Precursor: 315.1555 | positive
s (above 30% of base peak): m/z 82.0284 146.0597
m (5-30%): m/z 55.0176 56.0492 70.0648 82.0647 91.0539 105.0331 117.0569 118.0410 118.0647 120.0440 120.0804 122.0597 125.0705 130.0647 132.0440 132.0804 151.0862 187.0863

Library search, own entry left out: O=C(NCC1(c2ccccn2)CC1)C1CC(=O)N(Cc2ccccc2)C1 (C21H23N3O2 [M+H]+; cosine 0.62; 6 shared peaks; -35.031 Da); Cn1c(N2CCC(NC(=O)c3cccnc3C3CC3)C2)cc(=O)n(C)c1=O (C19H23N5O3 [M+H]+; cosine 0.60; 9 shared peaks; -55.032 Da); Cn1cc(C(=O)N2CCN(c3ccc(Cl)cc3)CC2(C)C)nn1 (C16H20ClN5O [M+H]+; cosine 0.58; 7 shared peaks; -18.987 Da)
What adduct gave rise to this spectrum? [M+H]+
Candidate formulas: C11H23FN2O7 (-2.2 ppm), C15H18N6O2 (-2.9 ppm), C17H21F3O2 (-3.6 ppm), C12H27O7P (-3.9 ppm), C15H20F6 (+4.1 ppm); 21 CHNOPSFCl formulas within 5 ppm
From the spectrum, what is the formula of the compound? C15H18N6O2
Deduce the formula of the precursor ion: C15H19N6O2+
Suggested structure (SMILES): Cn1nncc1C(=O)N1CCN(c2ccc(C(N)=O)cc2)CC1
Which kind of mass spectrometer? Orbitrap ID-X
Which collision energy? NCE 60%
